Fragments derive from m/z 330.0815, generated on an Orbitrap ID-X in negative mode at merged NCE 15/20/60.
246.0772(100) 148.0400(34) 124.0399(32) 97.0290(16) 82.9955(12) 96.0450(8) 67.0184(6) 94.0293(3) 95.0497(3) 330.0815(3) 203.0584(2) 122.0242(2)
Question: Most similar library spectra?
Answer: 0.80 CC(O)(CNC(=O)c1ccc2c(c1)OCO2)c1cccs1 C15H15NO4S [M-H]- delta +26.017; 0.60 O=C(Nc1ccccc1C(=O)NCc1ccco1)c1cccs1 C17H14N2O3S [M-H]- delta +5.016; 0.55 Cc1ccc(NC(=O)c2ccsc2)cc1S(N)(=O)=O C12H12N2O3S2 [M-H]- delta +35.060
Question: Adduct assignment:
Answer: [M-H]-
Question: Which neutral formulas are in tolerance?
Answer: C14H18FNO5S (-0.6 ppm), C17H17NO4S (+2.9 ppm), C11H19F2NO6S (-4.0 ppm), C9H21N3O6S2 (+4.8 ppm); 32 CHNOPSFCl formulas within 5 ppm
Question: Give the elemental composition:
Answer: C17H17NO4S
Question: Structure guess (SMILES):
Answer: C(=O)(NCC(O)(c1ccoc1)c1cccs1)c1cc(C)oc1C
